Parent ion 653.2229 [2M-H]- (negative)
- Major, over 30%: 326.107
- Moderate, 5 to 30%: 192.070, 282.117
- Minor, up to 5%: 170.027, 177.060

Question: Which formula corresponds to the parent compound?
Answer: C15H21NO5S
Question: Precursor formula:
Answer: C30H41N2O10S2-
Question: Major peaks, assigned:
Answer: 326.107 C15H20NO5S-; 282.117 C14H20NO3S-; 192.070 C7H14NO3S-
Question: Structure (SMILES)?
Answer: c1cc(CNS(=O)(=O)CCC2CCOCC2)ccc1C(=O)O
Question: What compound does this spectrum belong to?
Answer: 4-{[2-(oxan-4-yl)ethanesulfonamido]methyl}benzoic acid
Question: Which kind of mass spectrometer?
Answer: Bruker timsTOF Pro 2
Question: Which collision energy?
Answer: 40 eV
Question: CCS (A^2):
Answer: 257.2
